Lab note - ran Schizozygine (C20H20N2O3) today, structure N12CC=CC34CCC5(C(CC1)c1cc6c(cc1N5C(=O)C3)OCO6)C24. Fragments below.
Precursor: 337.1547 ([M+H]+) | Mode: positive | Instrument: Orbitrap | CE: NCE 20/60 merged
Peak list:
105.0697 2 C8H9+
106.0650 3
120.0807 3
130.0652 2
148.1121 6
158.0601 5 C10H8NO+
174.0553 11
188.0709 9
200.0708 5
224.0712 3 C14H10NO2+
250.0867 3 C16H12NO2+
265.0979 2 C16H13N2O2+
267.1134 2 C16H15N2O2+
309.1240 4 C18H17N2O3+
337.1549 100 C20H21N2O3+
